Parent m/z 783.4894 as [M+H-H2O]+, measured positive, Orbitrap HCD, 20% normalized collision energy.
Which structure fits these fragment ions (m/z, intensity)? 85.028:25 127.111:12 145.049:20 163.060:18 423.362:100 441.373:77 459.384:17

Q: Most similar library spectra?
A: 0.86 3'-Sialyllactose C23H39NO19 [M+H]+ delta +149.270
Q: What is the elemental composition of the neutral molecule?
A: C42H72O14
Q: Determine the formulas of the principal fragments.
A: 441.373 C30H49O2+, 423.362 C30H47O+, 163.060 C6H11O5+, 145.049 C6H9O4+, 85.028 C4H5O2+
Q: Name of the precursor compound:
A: Mogroside II-A2
Q: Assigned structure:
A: CC(CCC(O)C(C)(C)O)C1CCC2(C)C3CC=C4C(CCC(OC5OC(COC6OC(CO)C(O)C(O)C6O)C(O)C(O)C5O)C4(C)C)C3(C)C(O)CC12C
